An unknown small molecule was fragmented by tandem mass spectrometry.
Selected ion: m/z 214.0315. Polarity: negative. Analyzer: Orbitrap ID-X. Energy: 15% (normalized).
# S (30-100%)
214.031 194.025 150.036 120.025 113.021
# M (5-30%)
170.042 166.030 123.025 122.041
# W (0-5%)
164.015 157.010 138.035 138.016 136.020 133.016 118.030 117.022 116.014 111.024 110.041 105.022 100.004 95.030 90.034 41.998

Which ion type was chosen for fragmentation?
[M-H]-
Formula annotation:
C9H7F2NO3
Inferred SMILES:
O=C(O)CNC(=O)c1ccc(F)cc1F
